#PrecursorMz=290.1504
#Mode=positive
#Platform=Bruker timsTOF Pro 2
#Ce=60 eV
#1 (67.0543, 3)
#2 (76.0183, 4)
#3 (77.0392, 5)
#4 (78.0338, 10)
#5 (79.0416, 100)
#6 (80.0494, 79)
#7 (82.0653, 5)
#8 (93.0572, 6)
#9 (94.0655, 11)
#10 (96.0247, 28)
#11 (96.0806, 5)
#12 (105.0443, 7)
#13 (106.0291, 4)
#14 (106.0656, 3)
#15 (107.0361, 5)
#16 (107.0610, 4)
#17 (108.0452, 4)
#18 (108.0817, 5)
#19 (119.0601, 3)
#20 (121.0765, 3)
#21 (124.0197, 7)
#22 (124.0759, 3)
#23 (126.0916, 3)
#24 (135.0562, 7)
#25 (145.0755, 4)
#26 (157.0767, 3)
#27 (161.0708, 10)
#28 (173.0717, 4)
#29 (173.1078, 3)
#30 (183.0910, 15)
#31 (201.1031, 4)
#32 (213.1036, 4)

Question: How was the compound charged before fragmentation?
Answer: [M+H]+
Question: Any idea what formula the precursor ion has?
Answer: C15H20N3O3+
Question: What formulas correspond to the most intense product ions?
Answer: 183.0910 C12H11N2+, 80.0494 C5H6N+, 79.0416 C5H5N+
Question: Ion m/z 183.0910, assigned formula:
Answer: C12H11N2+
Question: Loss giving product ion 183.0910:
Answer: C3H9NO3
Question: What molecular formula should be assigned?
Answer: C15H19N3O3
Question: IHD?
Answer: 8
Question: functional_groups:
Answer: amide; pyridine; pyrrolidine
Question: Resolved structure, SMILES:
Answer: CNC(=O)C12CCOCC1CN(C(=O)c1ccncc1)C2
